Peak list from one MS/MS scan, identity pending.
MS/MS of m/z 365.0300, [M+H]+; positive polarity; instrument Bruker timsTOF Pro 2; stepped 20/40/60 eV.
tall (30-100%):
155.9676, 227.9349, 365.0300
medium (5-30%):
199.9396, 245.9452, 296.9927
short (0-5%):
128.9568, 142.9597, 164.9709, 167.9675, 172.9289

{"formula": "C15H13ClN4OS2", "smiles": "O=C(c1csc(-c2ccc(Cl)s2)n1)N1CCC(n2cccn2)C1"}
